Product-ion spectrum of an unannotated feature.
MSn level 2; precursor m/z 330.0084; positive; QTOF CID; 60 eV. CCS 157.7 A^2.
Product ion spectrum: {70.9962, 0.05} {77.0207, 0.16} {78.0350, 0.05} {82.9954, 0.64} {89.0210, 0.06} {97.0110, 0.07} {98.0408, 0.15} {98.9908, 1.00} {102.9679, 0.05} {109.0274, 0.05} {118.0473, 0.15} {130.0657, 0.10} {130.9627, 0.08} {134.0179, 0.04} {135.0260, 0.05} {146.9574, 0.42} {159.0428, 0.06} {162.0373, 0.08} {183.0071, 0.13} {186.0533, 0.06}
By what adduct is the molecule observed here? [M+H]+. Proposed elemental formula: C10H10F3NO4S2. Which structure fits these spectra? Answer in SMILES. O=C(O)C1(C(F)(F)F)CCN(S(=O)(=O)c2cccs2)C1.
